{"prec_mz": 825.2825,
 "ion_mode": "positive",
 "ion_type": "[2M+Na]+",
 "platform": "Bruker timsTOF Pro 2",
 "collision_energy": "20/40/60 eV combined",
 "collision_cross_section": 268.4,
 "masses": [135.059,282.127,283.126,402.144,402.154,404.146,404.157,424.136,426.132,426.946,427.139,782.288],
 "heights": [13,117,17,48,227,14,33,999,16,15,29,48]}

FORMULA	C22H24FNO3S
